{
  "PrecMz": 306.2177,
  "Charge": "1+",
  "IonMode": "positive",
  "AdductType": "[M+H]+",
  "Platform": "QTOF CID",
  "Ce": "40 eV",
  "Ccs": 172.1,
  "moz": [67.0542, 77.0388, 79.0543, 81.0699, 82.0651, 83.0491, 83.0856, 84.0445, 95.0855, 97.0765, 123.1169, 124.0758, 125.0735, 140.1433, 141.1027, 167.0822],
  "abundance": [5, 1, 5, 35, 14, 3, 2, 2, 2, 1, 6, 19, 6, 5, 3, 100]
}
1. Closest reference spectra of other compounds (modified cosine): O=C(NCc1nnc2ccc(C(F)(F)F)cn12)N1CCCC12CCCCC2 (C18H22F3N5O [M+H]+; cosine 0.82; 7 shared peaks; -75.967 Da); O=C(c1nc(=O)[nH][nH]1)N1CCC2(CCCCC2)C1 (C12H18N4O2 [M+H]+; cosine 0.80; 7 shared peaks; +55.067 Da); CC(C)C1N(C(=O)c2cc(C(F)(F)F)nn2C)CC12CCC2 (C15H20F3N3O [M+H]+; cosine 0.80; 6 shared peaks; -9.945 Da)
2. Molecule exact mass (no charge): 305.2103
3. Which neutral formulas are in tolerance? C17H27N3O2 (+0.3 ppm), C10H27N9S (-1.9 ppm), C14H28FN3O3 (-3.4 ppm), C15H32NO3P (-5.1 ppm), C15H26F3N3 (+8.3 ppm); 9 CHNOPSFCl formulas within 10 ppm
4. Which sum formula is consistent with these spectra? C17H27N3O2
5. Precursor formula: C17H28N3O2+
6. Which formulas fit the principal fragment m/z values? 167.0822 C8H11N2O2+; 124.0758 C7H10NO+; 81.0699 C6H9+
7. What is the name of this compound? 3-[(1R,2S)-2-cyclohexylcyclopropyl]-1-[2-(3,5-dimethyl-1,2-oxazol-4-yl)ethyl]urea
8. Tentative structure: Cc1noc(C)c1CCNC(=O)NC1CC1C1CCCCC1
